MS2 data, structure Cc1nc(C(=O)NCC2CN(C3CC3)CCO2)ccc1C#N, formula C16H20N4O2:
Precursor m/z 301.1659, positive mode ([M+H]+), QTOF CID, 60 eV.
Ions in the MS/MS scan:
Peak m/z	Intensity	ion
117.045	100.0	C7H5N2+
80.050	29.5	C5H6N+
77.040	23.3	C6H5+
135.056	22.3	C7H7N2O+
79.054	8.4	C6H7+
82.066	7.0	C5H8N+
90.036	6.9
94.064	5.9	C6H8N+
